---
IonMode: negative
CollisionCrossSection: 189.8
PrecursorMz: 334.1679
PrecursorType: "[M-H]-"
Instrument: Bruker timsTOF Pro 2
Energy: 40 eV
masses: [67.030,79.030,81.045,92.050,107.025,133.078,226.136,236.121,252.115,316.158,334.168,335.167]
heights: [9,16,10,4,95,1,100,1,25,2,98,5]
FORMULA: C19H21N5O
NAME: N-(3-cyclopentyl-1-phenyl-1H-pyrazol-5-yl)-2-(1H-imidazol-1-yl)acetamide
SMILES: C1CCCC1c1cc(NC(=O)Cn2ccnc2)n(-c2ccccc2)n1
